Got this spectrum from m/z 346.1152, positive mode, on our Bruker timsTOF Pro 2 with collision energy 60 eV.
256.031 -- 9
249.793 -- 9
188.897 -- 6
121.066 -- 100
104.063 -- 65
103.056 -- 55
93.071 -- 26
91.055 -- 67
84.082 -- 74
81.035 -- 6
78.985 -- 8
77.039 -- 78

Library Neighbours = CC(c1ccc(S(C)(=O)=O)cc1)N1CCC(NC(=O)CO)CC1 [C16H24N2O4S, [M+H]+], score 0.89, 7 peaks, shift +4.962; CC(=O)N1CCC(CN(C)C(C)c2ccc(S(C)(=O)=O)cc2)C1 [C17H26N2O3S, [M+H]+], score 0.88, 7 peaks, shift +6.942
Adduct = [M+H]+
Neutral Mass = 345.1069
Candidate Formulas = C9H21Cl2N7O3 (-1.1 ppm), C15H23NO4S2 (+3.1 ppm), C13H26ClFNO2PS (-4.4 ppm), C9H20ClN5O7 (+8.1 ppm), C20H21Cl2N (+8.2 ppm); 73 CHNOPSFCl formulas within 10 ppm
Formula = C15H23NO4S2
Smiles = CC(c1ccc(S(C)(=O)=O)cc1)N1CCCC(S(C)(=O)=O)C1
